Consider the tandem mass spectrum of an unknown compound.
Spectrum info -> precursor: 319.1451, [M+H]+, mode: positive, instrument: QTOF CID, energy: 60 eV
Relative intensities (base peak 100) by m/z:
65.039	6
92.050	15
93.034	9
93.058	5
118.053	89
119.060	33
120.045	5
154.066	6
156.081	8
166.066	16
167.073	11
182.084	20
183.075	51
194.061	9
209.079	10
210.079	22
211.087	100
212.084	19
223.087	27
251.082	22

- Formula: C20H18N2O2
- Top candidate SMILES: O=C(CC1C=CCC1)Nc1ccc(-c2nc3ccccc3o2)cc1
